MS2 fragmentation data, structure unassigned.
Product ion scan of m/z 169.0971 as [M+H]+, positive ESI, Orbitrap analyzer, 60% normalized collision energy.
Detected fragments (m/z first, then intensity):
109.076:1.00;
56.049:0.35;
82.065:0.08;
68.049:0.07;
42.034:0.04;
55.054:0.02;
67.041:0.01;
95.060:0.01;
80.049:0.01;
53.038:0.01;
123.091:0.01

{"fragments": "109.076 C6H9N2+", "formula": "C8H12N2O2", "groups": "carboxylic acid, pyrazole", "smiles": "OC(=O)CCc1cnn(C)c1C", "name": "3-(1,5-dimethyl-1H-pyrazol-4-yl)propanoic acid"}
